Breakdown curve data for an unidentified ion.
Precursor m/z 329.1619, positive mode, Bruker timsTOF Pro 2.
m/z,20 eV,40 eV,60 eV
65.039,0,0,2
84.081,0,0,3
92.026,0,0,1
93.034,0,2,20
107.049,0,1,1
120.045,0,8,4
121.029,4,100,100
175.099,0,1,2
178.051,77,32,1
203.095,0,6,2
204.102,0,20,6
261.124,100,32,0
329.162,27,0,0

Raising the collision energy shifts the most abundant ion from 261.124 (C14H17N2O3+) to 121.029 (C7H5O2+).
{"adduct": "[M+H]+", "fragments": "261.124 C14H17N2O3+; 204.102 C12H14NO2+; 178.051 C9H8NO3+; 121.029 C7H5O2+; 93.034 C6H5O+", "formula": "C17H20N4O3", "smiles": "NC(=O)COc1ccc(C(=O)N2CCCC2Cn2cccn2)cc1", "name": "2-(4-{2-[(1H-pyrazol-1-yl)methyl]pyrrolidine-1-carbonyl}phenoxy)acetamide"}
